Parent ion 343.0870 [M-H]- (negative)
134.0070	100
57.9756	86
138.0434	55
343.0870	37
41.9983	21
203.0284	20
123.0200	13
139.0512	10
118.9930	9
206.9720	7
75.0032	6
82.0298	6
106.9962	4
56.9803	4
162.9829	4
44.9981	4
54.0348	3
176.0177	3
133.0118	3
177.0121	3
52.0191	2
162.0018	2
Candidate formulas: C16H16N4O3S (-0.1 ppm), C12H20F3N2O2PS (+2.2 ppm), C17H9FN8 (+2.5 ppm), C13H23ClFO5P (-3.7 ppm), C13H23ClF2N2S2 (-4.8 ppm); 46 CHNOPSFCl formulas within 5 ppm
Empirical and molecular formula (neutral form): C16H16N4O3S
Ion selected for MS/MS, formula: C16H15N4O3S-
Structure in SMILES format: CN1C(=O)NC2(CCN(C(=O)c3ccc4ncsc4c3)CC2)C1=O
MS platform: Orbitrap ID-X, MSn scans merged into one pseudo-MS2
Collision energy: NCE 20/40/45/60 merged
